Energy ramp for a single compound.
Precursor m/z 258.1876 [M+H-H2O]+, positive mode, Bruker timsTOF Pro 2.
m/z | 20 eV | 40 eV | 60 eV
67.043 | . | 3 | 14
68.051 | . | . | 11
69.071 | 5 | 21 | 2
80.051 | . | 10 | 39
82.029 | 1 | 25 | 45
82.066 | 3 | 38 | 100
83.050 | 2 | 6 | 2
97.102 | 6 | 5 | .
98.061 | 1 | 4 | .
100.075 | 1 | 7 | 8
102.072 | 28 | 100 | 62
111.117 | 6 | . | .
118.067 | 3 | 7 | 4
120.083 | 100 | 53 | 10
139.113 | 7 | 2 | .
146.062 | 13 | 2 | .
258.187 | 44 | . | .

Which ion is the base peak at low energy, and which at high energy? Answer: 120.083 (C5H11FNO+) and 82.066 (C5H8N+), respectively.
fragments	146.062 C6H9FNO2+; 120.083 C5H11FNO+; 102.072 C5H9FN+; 82.066 C5H8N+; 69.071 C5H9+; 68.051 C4H6N+; 67.043 C4H5N+
formula	C14H26FNO3
smiles	CCCC(O)(CCC)CC(=O)N1CC(F)CC1CO
